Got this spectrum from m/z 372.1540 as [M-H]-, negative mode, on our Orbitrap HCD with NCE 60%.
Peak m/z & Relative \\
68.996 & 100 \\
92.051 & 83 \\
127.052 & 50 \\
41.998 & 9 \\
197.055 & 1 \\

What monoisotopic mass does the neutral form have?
373.1613
What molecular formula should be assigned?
C17H22F3N3O3
Main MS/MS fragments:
127.052 C5H7N2O2-, 92.051 C6H6N-, 68.996 CF3-
From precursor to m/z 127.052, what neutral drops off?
C12H14F3NO
Substructures:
amide; alcohol; pyridine; piperidine; trifluoromethyl
Translate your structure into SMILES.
O=C(N1CCC(O)(Cc2ccccn2)CC1)C(C)(C)NC(=O)C(F)(F)F
